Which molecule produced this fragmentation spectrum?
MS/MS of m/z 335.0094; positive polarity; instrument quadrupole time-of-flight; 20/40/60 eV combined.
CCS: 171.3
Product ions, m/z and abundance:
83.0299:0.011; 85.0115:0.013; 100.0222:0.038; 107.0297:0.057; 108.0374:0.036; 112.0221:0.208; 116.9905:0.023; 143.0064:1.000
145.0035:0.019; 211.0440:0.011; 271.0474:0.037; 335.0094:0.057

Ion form [M+H]+; neutral M computed as 335.0094 - 1.0073 = 334.0021.
114 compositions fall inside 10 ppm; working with C12H12ClFN2O2S2 (+2.5 ppm; RDBE 7).
Annotated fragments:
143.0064 C7H5ClF+, loss of C5H8N2O2S2
108.0374 C7H5F+, loss of C5H8ClN2O2S2
107.0297 C7H4F+, loss of C5H9ClN2O2S2
Which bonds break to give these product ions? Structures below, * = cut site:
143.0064 *Cc1cc(Cl)ccc1F
108.0374 *Cc1cc(*)ccc1F
107.0297 *Cc1cc(*)ccc1F
These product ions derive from Cc1cnc(CNS(=O)(=O)Cc2cc(Cl)ccc2F)s1, molecular formula C12H12ClFN2O2S2.
